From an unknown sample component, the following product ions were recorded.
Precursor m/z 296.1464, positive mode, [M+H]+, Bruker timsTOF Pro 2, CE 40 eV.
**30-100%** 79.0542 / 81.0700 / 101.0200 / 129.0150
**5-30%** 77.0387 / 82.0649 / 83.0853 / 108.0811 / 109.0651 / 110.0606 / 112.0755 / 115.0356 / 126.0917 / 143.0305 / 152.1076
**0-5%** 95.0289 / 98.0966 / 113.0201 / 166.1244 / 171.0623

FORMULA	C16H19F2NO2
SMILES	C#CCC(C)(C)C(=O)NC(C)COc1ccc(F)cc1F
